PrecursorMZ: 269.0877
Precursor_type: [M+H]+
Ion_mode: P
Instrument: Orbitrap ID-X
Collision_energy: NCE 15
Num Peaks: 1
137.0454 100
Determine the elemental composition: C10H12N4O5
Ion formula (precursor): C10H13N4O5+
Neutral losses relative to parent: C5H8O4 (an anhydropentose) to 137.0454
What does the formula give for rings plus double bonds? 7
What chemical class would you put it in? Nucleosides, nucleotides, and analogues > Pyrazolo3,4-dpyrimidine glycosides
Best-matching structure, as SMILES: OCC1OC(n2ncc3c(O)ncnc32)C(O)C1O
